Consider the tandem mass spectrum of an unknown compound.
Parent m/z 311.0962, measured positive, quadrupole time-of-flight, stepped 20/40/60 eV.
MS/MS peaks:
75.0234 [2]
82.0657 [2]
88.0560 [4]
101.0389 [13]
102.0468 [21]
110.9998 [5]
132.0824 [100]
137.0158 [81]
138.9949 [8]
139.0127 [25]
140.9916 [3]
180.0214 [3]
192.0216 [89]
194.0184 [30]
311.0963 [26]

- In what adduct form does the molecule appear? [M+H]+
- Molecular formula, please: C15H16ClFN2O2
- Give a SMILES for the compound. OCC1CC(F)CN1Cc1ncc(-c2cccc(Cl)c2)o1
